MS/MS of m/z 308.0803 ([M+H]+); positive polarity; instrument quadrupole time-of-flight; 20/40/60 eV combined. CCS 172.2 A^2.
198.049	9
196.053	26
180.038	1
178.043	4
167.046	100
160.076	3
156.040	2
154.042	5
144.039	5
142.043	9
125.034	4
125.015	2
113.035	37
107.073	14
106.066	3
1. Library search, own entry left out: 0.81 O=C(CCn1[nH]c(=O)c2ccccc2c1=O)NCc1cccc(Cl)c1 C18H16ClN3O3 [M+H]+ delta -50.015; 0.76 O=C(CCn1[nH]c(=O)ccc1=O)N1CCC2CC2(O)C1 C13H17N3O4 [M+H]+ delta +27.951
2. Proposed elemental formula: C14H14ClN3O3
3. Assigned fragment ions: 196.053 C10H11ClNO+; 178.043 C10H9ClN+; 167.046 C7H7N2O3+; 154.042 C8H9ClN+; 142.043 C7H9ClN+; 125.034 C5H5N2O2+; 113.035 C4H5N2O2+; 107.073 C7H9N+
4. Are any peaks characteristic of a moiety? 125.015 = chlorobenzyl
5. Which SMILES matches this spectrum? Cc1ccc(NC(=O)CCn2[nH]c(=O)ccc2=O)cc1Cl
